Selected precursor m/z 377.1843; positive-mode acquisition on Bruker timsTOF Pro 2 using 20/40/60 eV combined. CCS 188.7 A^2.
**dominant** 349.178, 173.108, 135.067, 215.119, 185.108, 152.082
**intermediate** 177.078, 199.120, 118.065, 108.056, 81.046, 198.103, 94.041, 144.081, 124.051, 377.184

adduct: [M+H]+
candidate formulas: C19H20N8O (+2.7 ppm), C13H27F3N4O3S (+3.8 ppm), C19H28N4S2 (+3.9 ppm), C18H32O4S2 (+7.5 ppm); 80 CHNOPSFCl formulas within 10 ppm
formula: C19H20N8O
name: 3-(3,5-dimethyl-1-phenyl-1H-pyrazol-4-yl)-4-{[1,2,3,4]tetrazolo[1,5-a]pyrazin-8-yl}morpholine
smiles: c1cnc(N2CCOCC2c2c(C)nn(-c3ccccc3)c2C)c2nnnn12
